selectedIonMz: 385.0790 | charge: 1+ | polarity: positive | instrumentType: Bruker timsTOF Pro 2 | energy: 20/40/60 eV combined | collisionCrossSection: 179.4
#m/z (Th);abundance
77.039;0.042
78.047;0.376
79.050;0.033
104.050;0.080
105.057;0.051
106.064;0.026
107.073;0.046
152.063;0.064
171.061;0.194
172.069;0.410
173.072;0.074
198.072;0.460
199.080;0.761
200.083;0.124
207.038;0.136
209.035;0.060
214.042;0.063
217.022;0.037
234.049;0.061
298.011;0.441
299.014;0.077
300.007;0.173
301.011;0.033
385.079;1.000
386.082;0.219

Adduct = [M+H]+
Formula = C17H18ClFN2O3S
Name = N-{[3-(3-chloro-2-fluorobenzenesulfonamido)phenyl]methyl}-N-ethylacetamide
Smiles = O=C(C)N(CC)Cc1cccc(NS(=O)(=O)c2cccc(Cl)c2F)c1
